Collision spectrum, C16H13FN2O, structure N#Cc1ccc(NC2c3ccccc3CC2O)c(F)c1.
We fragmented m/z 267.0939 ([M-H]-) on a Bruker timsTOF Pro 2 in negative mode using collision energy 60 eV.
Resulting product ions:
peakList = [(135.037, 100), (115.030, 94), (100.019, 65), (88.020, 18), (74.004, 4), (74.003, 4), (102.036, 2), (64.021, 2)]
CCS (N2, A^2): 161.2
